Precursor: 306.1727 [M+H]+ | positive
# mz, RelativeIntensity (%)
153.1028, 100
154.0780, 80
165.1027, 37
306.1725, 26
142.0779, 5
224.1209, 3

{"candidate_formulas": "C15H20FN5O (+0.8 ppm), C15H28FNS2 (+2.3 ppm), C12H21F2N5O2 (-3.0 ppm), C10H23N7O2S (+6.7 ppm), C9H22F3N5O3 (-6.7 ppm); 17 CHNOPSFCl formulas within 10 ppm", "formula": "C15H20FN5O", "smiles": "n1(C)cc(C2OCCC2CNc2ncnc(CC)c2F)cn1", "name": "rac-6-ethyl-5-fluoro-N-{[(2R,3S)-2-(1-methyl-1H-pyrazol-4-yl)oxolan-3-yl]methyl}pyrimidin-4-amine", "instrument": "Bruker timsTOF Pro 2", "collision_energy": "20 eV", "ccs": "170.0"}
